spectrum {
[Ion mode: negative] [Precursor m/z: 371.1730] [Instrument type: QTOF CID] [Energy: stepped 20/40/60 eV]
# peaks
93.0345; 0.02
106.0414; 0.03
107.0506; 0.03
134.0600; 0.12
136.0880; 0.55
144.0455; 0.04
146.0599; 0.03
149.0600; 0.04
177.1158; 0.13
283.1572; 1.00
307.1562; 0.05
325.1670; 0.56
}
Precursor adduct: [M+HCOO]-. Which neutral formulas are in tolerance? C13H25F3N4S (-1.2 ppm), C18H22N4O2 (+1.6 ppm), C15H26ClF3N2 (+3.5 ppm); 34 CHNOPSFCl formulas within 10 ppm. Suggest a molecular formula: C18H22N4O2. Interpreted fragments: 325.1670 C18H21N4O2-; 283.1572 C16H19N4O-; 177.1158 C9H13N4-; 136.0880 C7H10N3-; 134.0600 C8H8NO-. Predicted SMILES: CC(C)c1nccc(NCCN2Cc3ccccc3OCC2=O)n1.
